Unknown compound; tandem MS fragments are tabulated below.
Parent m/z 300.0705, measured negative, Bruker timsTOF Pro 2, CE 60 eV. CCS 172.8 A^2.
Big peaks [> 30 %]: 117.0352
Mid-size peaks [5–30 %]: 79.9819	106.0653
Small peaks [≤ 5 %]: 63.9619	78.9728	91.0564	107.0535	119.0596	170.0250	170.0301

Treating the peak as [M-H]- leaves a neutral of 300.0705 + 1.0073 = 301.0778 Da.
Candidate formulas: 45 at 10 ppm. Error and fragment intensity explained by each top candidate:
C7H17FN5O3PS +1.3 ppm, 100%
C16H15NO3S +1.7 ppm, 100%
C13H16FNO4S -2.1 ppm, 98%
C10H16N5O2PS +5.1 ppm, 100%
C9H12FN7O2S +6.8 ppm, 100%
Fragment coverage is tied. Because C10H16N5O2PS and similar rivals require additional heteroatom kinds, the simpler C16H15NO3S is chosen (+1.7 ppm; RDBE 10).
Interpreting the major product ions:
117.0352 C8H5O-, loss of C8H9NO2S
79.9819 H2NO2S-, loss of C16H12O
63.9619 O2S-, loss of C16H14NO
Parts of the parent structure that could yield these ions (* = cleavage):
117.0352 *c1cc2ccccc2o1
79.9819 *NS(*)(=O)=O
The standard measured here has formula C16H15NO3S and structure O=S(=O)(NCc1cc2ccccc2o1)c1ccc(C)cc1.
